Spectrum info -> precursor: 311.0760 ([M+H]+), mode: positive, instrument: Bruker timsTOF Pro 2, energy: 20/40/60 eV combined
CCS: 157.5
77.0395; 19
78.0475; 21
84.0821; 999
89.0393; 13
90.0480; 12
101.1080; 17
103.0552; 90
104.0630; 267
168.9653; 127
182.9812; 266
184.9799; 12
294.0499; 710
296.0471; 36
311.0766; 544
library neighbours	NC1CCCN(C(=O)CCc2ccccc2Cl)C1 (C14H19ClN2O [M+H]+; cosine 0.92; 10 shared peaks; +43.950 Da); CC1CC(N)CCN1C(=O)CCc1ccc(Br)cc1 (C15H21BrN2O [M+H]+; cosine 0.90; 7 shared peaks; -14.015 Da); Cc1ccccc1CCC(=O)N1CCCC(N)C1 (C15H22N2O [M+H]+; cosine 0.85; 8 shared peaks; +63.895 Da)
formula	C14H19BrN2O
groups	amide; primary amine; benzene ring; piperidine; aryl bromide
smiles	NC1CCCN(C(=O)CCc2ccccc2Br)C1
